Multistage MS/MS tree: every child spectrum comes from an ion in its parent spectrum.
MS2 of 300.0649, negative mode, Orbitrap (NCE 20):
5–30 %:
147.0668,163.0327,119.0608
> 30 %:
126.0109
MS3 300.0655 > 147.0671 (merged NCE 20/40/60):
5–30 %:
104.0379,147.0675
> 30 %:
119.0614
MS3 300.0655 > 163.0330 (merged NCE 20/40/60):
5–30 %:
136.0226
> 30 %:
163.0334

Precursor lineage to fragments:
C14H11ClN5O- -(C7H4ClNO)-> C7H7N4-
- Precursor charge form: [M-H]-
- From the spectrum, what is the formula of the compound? C14H12ClN5O
- Identify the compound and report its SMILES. c12ccc(NC(=O)Nc3ccc(Cl)cc3)cc1nnn2C
- Compound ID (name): N-(4-chlorophenyl)-N'-(1-methyl-1H-1,2,3-benzotriazol-5-yl)urea
